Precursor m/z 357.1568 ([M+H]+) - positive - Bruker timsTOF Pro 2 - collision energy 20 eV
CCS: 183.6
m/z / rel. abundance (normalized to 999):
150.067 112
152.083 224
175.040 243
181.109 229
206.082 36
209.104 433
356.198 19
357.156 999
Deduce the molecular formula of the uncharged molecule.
C18H20N4O4
What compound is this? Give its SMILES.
C(C1OCCC1c1ncn[nH]1)N(C)C(=O)c1oc2ccccc2c1OC
